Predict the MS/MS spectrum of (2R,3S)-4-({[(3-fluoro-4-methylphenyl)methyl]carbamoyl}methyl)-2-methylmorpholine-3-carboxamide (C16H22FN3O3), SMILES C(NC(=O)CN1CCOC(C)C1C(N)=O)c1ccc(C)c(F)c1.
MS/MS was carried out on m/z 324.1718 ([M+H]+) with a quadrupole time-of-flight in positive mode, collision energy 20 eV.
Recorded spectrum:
-----
279.1512 / 100% C15H20FN2O2+
112.0765 / 13% C6H10NO+
324.1728 / 6% C16H23FN3O3+
157.0979 / 5% C7H13N2O2+
-----
Ion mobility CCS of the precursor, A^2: 180.5
